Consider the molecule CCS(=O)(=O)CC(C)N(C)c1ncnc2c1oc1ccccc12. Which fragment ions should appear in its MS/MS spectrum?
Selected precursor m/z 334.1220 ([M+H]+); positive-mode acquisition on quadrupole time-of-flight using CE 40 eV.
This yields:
- large (30-100%): 170.0482 [C10H6N2O+], 198.0670 [C11H8N3O+], 199.0748, 200.0821 [C11H10N3O+], 226.0985 [C13H12N3O+]
- medium (5-30%): 240.1141 [C14H14N3O+], 334.1229 [C16H20N3O3S+]
CCS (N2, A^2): 173.5
